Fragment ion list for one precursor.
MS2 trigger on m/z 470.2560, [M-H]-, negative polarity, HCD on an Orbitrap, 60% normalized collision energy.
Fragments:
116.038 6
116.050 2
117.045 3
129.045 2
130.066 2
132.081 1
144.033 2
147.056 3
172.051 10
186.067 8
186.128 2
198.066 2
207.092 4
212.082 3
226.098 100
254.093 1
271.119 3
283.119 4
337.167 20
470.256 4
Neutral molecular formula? C28H33N5O2
Predicted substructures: amide; aniline nitrogen; benzene ring; piperidine; pyrazole
Inferred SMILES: CC1Cc2ccccc2N1C1CCN(C(=O)C2CCCN(C(=O)c3ccc4[nH]ncc4c3)C2)CC1
